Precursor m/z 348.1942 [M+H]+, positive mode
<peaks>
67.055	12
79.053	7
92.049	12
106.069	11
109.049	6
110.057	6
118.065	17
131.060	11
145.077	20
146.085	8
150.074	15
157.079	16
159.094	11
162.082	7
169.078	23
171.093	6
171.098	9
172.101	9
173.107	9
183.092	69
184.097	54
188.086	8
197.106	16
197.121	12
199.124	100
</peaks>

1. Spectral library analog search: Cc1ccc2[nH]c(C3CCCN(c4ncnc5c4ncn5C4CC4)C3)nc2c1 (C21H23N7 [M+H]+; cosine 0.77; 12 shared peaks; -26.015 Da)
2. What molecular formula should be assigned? C19H21N7
3. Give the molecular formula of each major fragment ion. 199.124 C13H15N2+; 183.092 C12H11N2+; 169.078 C11H9N2+
4. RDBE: 13
5. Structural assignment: Cc1ccc2[nH]c(C3CCCN(c4cc(C)nc5ncnn45)C3)nc2c1
6. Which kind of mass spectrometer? Bruker timsTOF Pro 2
7. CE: 60 eV
8. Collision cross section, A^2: 184.8
